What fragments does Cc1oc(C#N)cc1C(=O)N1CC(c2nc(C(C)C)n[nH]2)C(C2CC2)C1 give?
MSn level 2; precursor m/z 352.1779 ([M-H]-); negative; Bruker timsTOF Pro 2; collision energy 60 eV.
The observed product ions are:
176.120|100 [C10H14N3-]; 219.162|33 [C12H19N4-]; 174.103|23 [C10H12N3-]; 201.115|22 [C11H13N4-]; 217.146|16 [C12H17N4-]; 160.089|15 [C9H10N3-]; 89.998|12 [C5NO-]; 188.106|11; 190.136|9 [C11H16N3-]; 123.080|9 [C8H11O-]; 161.096|9; 187.098|8 [C10H11N4-]; 188.118|4 [C11H14N3-]; 124.089|3 [C6H10N3-]; 136.089|3 [C7H10N3-]; 149.094|3 [C8H11N3-]
